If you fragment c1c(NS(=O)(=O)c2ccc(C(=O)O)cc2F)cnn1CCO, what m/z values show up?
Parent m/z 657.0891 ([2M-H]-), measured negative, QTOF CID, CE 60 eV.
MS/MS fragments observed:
m/z 95.0303; 12 = C6H4F- | 158.9918; 45 = C6H4FO2S- | 165.9975; 4 | 170.0721; 2 | 186.0131; 3 | 204.0239; 3 | 234.0341; 5 = C10H8N3O2S- | 284.0511; 100 = C11H11FN3O3S-.
Collision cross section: 228.4
